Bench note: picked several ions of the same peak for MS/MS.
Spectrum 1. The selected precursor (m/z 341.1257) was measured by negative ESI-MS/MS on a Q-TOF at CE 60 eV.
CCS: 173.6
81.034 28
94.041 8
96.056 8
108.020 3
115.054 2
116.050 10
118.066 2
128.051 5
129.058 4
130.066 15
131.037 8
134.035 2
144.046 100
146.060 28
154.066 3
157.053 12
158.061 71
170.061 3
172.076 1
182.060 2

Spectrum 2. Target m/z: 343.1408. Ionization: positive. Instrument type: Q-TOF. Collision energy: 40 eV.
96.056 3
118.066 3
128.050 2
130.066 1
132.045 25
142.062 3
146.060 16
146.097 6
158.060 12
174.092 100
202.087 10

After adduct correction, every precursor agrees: 342.1330 from 341.1257 as [M-H]-, 342.1335 from 343.1408 as [M+H]+.
1. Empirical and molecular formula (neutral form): C17H18N4O4
2. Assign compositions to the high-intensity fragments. from the [M-H]- precursor, 158.061 C10H8NO-, 146.060 C9H8NO-, 144.046 C9H6NO-, 130.066 C9H8N-, 81.034 C5H5O-
3. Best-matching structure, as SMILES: O=C(O)Cn1ccc(NC(=O)CCC2Cc3ccccc3NC2=O)n1
4. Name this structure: 2-{3-[3-(2-oxo-1,2,3,4-tetrahydroquinolin-3-yl)propanamido]-1H-pyrazol-1-yl}acetic acid
